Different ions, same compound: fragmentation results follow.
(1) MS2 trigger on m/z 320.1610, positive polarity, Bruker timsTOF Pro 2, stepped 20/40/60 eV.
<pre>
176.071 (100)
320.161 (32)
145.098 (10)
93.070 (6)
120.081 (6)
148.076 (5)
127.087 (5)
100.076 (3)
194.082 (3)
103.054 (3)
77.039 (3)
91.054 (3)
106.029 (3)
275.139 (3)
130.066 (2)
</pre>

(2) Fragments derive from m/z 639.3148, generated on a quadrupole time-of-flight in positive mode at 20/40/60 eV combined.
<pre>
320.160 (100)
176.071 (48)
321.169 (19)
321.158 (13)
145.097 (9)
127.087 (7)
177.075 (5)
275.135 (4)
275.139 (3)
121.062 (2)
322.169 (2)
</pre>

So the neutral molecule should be 319.1537 from 320.1610 as [M+H]+; 319.1538 from 639.3148 as [2M+H]+.
1. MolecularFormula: C16H21N3O4
2. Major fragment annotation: from the [2M+H]+ precursor, 320.160 C16H22N3O4+, 176.071 C10H10NO2+, 145.097 C6H13N2O2+, 127.087 C6H11N2O+
3. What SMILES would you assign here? NC(=O)C1(O)CCCN(C(=O)c2cc3c([nH]c2=O)CCCC3)C1
